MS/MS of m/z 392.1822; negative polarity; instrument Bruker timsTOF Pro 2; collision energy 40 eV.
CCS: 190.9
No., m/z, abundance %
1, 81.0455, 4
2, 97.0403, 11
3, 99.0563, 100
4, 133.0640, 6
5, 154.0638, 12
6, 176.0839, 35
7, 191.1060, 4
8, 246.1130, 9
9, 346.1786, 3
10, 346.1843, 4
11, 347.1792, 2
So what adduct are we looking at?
[M+HCOO]-
How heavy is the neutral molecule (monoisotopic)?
347.1845
Neutral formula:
C18H25N3O4
Which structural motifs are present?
lactam, methoxy, urea, benzene ring, piperazine
What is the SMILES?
COc1ccc(C2(CNC(=O)N3CCNC(=O)C3)CCOCC2)cc1
